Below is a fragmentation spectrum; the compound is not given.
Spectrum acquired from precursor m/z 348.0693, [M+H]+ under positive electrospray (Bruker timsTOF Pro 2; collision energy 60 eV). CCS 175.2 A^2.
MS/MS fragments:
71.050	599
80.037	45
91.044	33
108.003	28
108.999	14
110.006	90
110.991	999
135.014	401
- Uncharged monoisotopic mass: 347.0610
- Looking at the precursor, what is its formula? C12H18N3O5S2+
- Which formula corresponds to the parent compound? C12H17N3O5S2
- What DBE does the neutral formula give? 6
- Groups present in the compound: methoxy, sulfonamide, thiophene
- Which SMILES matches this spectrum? COCC(CS(=O)(=O)NCc1noc(-c2cccs2)n1)OC
